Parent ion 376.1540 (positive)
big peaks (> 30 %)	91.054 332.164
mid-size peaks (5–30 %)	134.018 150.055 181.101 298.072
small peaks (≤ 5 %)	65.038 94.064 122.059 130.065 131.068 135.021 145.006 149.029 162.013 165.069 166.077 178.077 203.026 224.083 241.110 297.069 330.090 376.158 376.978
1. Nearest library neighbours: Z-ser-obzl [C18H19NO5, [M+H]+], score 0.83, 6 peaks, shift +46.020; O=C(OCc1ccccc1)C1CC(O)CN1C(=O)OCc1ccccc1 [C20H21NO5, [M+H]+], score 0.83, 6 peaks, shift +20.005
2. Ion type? [M+H-H2O]+
3. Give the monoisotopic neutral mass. 393.1576
4. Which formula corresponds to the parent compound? C23H23NO5
5. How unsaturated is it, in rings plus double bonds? 13
6. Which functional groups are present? carboxylic acid; alcohol; primary amine; benzene ring
7. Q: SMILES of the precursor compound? NC(C(=O)O)C(O)c1ccc(OCc2ccccc2)c(OCc2ccccc2)c1
8. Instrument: Orbitrap ID-X
9. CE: merged NCE 20/30/60
